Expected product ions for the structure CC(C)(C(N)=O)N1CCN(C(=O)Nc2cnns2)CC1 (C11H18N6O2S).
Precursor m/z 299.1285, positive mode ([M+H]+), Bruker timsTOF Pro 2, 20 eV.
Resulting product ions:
n,ProductMz,intensity,Ion
1,299.129,76,C11H19N6O2S+
2,271.124,22,
3,254.108,100,C10H16N5OS+
4,226.102,25,
5,198.125,6,C9H16N3O2+
6,172.146,69,C8H18N3O+
7,171.114,12,
8,170.130,14,C8H16N3O+
9,153.104,12,C8H13N2O+
10,127.992,20,C3H2N3OS+
11,127.124,31,C7H15N2+
